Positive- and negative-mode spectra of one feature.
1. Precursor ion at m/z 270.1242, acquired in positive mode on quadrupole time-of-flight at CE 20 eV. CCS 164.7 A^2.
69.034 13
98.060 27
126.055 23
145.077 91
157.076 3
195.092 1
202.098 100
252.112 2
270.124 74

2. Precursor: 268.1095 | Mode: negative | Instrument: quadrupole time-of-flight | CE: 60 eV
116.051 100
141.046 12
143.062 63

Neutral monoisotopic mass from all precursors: 269.1169 from 270.1242 as [M+H]+; 269.1168 from 268.1095 as [M-H]-.
Give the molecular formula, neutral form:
C15H15N3O2
Product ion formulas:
from the [M+H]+ precursor, 202.098 C11H12N3O+; 145.077 C9H9N2+; 126.055 C6H8NO2+; 98.060 C5H8NO+; 69.034 C4H5O+
Structure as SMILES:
O=C(CNC(=O)C1CC1)Nc1cnc2ccccc2c1
Name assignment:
2-(cyclopropylformamido)-N-(quinolin-3-yl)acetamide
